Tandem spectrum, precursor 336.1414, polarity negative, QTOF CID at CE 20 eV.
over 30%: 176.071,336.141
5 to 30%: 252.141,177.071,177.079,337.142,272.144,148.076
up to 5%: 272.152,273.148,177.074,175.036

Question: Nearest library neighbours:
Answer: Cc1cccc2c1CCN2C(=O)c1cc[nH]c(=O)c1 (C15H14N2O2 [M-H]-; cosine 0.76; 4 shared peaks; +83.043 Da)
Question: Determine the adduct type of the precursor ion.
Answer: [M-H]-
Question: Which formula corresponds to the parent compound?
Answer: C18H21F2NO3
Question: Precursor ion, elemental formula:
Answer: C18H20F2NO3-
Question: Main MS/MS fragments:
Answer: 176.071 C10H10NO2-, 148.076 C9H10NO-
Question: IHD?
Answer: 8
Question: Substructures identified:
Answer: carboxylic acid; amide; benzene ring
Question: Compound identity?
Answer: (3S)-2-[2-(2,2-difluorocyclohexyl)acetyl]-1,2,3,4-tetrahydroisoquinoline-3-carboxylic acid
Question: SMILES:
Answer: O=C(O)C1Cc2ccccc2CN1C(=O)CC1CCCCC1(F)F
